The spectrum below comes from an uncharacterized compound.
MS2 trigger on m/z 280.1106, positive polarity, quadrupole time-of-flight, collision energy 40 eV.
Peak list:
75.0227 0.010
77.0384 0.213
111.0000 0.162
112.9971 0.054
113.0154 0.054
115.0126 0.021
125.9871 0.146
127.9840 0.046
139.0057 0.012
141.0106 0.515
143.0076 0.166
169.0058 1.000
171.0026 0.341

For [M+H-H2O]+ the neutral molecule weighs 280.1106 + 17.0033 = 297.1139.
Tolerance 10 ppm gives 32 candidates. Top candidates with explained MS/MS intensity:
C8H20ClN7OS +0.1 ppm, 63%
C10H17F2N3O5 +0.9 ppm, 51%
C15H20ClNO3 +2.4 ppm, 68%
C14H20NO4P +3.0 ppm, 68%
Explained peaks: C15H20ClNO3 ties C14H20NO4P. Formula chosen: C15H20ClNO3 (+2.4 ppm, RDBE 6).
Can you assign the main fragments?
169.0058 C8H6ClO2+, loss of C7H13N
141.0106 C7H6ClO+, loss of C8H13NO
125.9871 C6H3ClO+, loss of C9H16NO
113.0154 C6H6Cl+, loss of C9H13NO2
111.0000 C6H4Cl+, loss of C9H15NO2
77.0384 C6H5+, loss of C9H14ClNO2; phenyl
Explained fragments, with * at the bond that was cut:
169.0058 *C(=O)c1ccc(Cl)c(OC)c1
141.0106 *c1ccc(Cl)c(OC)c1
125.9871 *Oc1cc(*)ccc1Cl
113.0154 *c1ccc(Cl)c(*)c1
Structure: COc1cc(C(=O)N2CCCC2C(C)(C)O)ccc1Cl (C15H20ClNO3).
